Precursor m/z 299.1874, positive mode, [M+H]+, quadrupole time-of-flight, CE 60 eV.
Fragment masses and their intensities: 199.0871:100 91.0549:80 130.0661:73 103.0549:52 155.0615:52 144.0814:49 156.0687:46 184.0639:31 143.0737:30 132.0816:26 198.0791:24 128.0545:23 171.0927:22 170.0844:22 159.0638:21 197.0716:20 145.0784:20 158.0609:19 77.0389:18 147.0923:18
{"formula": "C17H22N4O", "name": "N,5-dimethyl-1-(2-methylphenyl)-N-(pyrrolidin-3-yl)-1H-pyrazole-4-carboxamide", "smiles": "Cc1ccccc1-n1ncc(C(=O)N(C)C2CCNC2)c1C"}
